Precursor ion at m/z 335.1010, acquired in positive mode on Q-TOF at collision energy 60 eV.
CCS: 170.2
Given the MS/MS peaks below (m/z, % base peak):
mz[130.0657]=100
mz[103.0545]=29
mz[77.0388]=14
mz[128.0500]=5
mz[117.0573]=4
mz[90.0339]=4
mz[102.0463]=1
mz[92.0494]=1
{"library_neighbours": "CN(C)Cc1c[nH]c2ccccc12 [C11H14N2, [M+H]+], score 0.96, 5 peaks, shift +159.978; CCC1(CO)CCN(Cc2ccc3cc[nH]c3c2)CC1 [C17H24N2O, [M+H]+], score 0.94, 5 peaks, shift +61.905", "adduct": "[M+H]+", "neutral_mass": "334.0929", "candidate_formulas": "C12H19FN4O2S2 (+1.1 ppm), C12H19N2O7P (+2.2 ppm), C17H13F3N2O2 (+2.4 ppm); 92 CHNOPSFCl formulas within 10 ppm", "formula": "C17H13F3N2O2", "fragments": "128.0500 C9H6N+, 117.0573 C8H7N+, 90.0339 C6H4N+, 77.0388 C6H5+", "diagnostic_ions": "77.0388 = phenyl", "rdbe": "11", "groups": "amide; benzene ring; indole; trifluoromethyl", "smiles": "O=C(Cc1c[nH]c2ccccc12)Nc1ccccc1OC(F)(F)F"}
